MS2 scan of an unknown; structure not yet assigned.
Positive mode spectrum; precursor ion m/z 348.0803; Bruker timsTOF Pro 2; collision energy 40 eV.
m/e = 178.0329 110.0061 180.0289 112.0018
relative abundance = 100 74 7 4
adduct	[M+H]+
formula	C19H13N3O2S
smiles	c1ccc2c(c1)c(=O)c(C#N)cn2Cc1nc(-c2cccs2)oc1C
